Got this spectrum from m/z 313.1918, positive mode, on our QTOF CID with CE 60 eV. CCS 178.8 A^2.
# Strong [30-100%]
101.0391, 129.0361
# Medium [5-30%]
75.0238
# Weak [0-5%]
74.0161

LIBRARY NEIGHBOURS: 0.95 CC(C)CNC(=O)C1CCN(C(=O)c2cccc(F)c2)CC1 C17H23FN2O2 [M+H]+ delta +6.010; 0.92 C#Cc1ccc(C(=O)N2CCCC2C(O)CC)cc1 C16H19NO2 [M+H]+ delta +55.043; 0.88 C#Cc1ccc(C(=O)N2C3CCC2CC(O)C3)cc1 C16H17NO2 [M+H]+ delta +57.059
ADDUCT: [M+H]+
CANDIDATE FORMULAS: C19H24N2O2 (+2.4 ppm), C9H25FN8OS (-3.5 ppm), C14H25ClN6 (+5.1 ppm); 26 CHNOPSFCl formulas within 10 ppm
FORMULA: C19H24N2O2
FRAGMENTS: 101.0391 C8H5+; 75.0238 C6H3+; 74.0161 C6H2+
SMILES: C#Cc1ccc(C(=O)N2CC(N(C)C)C3(CCOCC3)C2)cc1
